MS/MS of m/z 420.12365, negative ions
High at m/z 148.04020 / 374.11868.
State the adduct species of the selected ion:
[M+HCOO]-
Candidate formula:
C18H21N3O4S
Predicted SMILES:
CCNS(=O)(=O)c1ccc2c(c1)N(C(=O)Cc1ccc(OC)cn1)CC2
Which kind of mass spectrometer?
Orbitrap ID-X
CE:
merged NCE 15/20/60
